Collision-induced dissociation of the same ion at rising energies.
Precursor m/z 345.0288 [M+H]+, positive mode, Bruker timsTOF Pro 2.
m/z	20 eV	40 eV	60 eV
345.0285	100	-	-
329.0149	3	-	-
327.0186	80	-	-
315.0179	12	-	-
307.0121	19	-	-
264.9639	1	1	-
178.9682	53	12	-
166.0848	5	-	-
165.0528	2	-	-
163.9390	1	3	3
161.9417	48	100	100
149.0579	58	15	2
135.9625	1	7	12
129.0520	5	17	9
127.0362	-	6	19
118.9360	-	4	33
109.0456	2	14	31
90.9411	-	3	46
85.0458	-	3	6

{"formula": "C11H12ClF3N2O3S", "smiles": "O=C(NC(CC1CCCO1)C(F)(F)F)c1snc(O)c1Cl"}
